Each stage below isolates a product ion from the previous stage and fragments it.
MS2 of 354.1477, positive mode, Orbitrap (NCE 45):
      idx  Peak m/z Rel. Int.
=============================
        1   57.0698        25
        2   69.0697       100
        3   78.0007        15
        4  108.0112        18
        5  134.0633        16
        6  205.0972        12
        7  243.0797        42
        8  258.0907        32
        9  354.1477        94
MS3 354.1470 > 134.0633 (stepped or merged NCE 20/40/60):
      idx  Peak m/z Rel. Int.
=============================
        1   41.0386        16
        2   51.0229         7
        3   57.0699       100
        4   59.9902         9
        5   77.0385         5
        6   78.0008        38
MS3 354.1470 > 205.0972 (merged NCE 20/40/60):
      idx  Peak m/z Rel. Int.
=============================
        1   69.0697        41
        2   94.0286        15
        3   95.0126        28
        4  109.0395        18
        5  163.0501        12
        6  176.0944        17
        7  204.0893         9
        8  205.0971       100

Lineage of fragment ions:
C16H24N3O4S+ -(C11H12N2O3)-> C5H12NOS+
C16H24N3O4S+ -(C5H11NO2S)-> C11H13N2O2+
- Which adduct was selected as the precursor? [M+H]+
- Top-ranked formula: C16H23N3O4S
- Putative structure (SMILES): CCCCN(C)S(=O)(=O)c1cc(-c2nnc(C3CCCC3)o2)co1
